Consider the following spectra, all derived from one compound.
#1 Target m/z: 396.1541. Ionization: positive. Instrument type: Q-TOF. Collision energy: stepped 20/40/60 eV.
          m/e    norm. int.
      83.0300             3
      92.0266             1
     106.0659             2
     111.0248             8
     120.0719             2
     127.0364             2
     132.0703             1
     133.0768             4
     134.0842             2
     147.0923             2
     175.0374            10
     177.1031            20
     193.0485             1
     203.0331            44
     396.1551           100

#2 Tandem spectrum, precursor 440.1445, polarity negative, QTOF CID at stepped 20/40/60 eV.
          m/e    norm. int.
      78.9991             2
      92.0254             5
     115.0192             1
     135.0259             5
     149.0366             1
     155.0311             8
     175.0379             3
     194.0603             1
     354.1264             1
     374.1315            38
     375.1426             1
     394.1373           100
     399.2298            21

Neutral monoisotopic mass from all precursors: 395.1468 from 396.1541 as [M+H]+; 395.1463 from 440.1445 as [M+HCOO]-.
FORMULA: C19H20F3N3O3
FRAGMENTS: from the [M+H]+ precursor, 203.0331 C9H6F3O2+; 175.0374 C8H6F3O+; 83.0300 C2H5F2O+
SMILES: O=C(NCc1cccc(N2CCOCC2)n1)c1cccc(OCC(F)(F)F)c1
